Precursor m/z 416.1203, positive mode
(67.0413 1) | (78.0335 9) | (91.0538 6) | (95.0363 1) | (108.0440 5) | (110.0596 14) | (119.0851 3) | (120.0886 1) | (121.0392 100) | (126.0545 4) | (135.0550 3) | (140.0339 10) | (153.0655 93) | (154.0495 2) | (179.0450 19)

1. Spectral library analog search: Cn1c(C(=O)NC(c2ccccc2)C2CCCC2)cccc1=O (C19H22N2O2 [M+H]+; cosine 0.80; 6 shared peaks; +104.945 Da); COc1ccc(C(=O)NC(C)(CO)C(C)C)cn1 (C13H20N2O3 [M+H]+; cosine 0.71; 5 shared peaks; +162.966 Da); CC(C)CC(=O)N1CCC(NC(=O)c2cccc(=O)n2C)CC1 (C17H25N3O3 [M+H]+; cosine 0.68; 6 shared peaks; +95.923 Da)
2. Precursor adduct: [M+H]+
3. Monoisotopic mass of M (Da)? 415.1144
4. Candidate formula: C21H16F3N3O3
5. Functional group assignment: amide; imide; methoxy; urea; benzene ring; pyridine; trifluoromethyl
6. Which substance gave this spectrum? S1P1 Agonist III
7. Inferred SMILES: COc1ccncc1C(=O)NC(=O)Nc1ccc(-c2ccccc2)c(C(F)(F)F)c1
8. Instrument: Orbitrap ID-X
9. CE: NCE 60%
